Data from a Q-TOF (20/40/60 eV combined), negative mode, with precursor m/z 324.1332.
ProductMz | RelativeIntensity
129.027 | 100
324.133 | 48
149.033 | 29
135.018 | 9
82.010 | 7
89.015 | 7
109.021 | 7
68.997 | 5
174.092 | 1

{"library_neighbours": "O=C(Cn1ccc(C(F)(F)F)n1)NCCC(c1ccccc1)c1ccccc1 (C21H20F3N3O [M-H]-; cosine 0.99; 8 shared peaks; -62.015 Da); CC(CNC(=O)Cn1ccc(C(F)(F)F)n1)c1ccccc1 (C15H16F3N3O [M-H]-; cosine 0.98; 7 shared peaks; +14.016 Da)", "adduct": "[M-H]-", "formula": "C16H18F3N3O", "fragments": "149.033 C5H4F3N2-, 135.018 C4H2F3N2-, 129.027 C5H3F2N2-, 68.997 CF3-", "name": "N-(4-phenylbutan-2-yl)-2-[3-(trifluoromethyl)-1H-pyrazol-1-yl]acetamide", "smiles": "c1ccccc1CCC(C)NC(=O)Cn1ccc(C(F)(F)F)n1"}
